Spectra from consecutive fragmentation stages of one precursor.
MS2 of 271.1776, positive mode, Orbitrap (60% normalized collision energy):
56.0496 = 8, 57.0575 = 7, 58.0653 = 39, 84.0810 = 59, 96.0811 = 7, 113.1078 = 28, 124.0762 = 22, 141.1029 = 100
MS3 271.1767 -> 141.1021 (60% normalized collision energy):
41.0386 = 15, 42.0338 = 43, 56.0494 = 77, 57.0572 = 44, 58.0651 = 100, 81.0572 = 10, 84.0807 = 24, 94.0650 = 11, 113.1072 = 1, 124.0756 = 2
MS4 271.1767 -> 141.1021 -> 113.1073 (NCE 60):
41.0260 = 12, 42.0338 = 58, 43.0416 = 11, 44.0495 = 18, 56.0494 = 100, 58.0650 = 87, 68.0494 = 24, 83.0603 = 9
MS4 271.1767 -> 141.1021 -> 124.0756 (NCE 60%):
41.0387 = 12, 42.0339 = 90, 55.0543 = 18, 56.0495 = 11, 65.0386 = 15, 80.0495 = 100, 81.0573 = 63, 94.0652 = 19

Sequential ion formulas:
C12H23N4O3+ -(C5H10N2O2)-> C7H13N2O+ -(CO)-> C6H13N2+
C12H23N4O3+ -(C5H10N2O2)-> C7H13N2O+ -(H3N)-> C7H10NO+
adduct: [M+H]+
formula: C12H22N4O3
smiles: CC(C)NC(=O)NC(=O)C(C)N(C)C1CCNC1=O
